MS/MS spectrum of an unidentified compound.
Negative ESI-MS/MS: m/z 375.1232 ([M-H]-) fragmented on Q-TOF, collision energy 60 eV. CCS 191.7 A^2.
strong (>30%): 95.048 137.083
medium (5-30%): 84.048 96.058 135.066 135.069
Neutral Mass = 376.1302
Precursor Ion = C18H20ClN4O3-
Fragments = 137.083 C6H9N4-; 96.058 C4H6N3-; 95.048 C6H7O-
Formula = C18H21ClN4O3
Rdbe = 10
Groups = carboxylic acid; amide; benzene ring; aryl chloride
Smiles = Cc1nnc2n1CC(C(=O)O)N(C(=O)CC(C)Cc1ccc(Cl)cc1)C2
